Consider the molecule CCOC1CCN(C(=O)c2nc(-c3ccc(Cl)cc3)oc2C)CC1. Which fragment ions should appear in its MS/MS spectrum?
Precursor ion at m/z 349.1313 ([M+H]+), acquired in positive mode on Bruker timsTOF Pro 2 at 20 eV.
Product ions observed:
mz,intensity,formula
220.0164,74,C11H7ClNO2+
238.0276,5,
249.0434,35,C12H10ClN2O2+
303.0898,100,C16H16ClN2O2+
349.1325,43,C18H22ClN2O3+
